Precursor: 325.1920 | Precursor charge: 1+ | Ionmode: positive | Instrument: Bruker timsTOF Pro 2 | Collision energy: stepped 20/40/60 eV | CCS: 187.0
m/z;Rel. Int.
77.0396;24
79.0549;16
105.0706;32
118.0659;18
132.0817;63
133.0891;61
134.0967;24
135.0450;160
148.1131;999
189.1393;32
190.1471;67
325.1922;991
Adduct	[M+H]+
Formula	C20H24N2O2
Smiles	Cc1cccc(N2CCN(Cc3cccc(C(=O)O)c3)CC2)c1C
Name	3-{[4-(2,3-dimethylphenyl)piperazin-1-yl]methyl}benzoic acid
